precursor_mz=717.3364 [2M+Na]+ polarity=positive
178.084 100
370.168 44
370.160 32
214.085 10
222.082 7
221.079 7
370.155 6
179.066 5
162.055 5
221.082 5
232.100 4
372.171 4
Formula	C19H25NO5
Smiles	COc1cccc(C(C)(CC(=O)O)NC(=O)C2CC23CCOCC3)c1
Instrument	Bruker timsTOF Pro 2
Collision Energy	60 eV
Ccs	253.8
